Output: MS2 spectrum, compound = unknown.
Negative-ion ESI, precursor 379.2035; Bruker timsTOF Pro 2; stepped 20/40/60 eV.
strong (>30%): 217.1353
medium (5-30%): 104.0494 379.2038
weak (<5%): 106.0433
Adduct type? [M-H]-. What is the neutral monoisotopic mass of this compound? 380.2100. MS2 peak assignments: 217.1353 C13H17N2O-; 106.0433 C7H6O-; 104.0494 C7H6N-. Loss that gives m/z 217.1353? C10H10O2. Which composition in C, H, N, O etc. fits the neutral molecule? C23H28N2O3. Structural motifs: amide; benzene ring; piperidine. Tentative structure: CCOc1ccc(CC(=O)N2CCC(C(=O)NCc3ccccc3)CC2)cc1.
